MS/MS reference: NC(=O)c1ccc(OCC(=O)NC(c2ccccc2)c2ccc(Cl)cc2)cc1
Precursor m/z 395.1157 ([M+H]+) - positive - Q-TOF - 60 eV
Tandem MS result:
{"mz": [166.078,165.071,201.047,121.029],
 "intensity": [1000,741,85,81],
 "ann": ["C13H10+","C13H9+","C13H10Cl+","C7H5O2+"]}
CCS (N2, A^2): 190.7
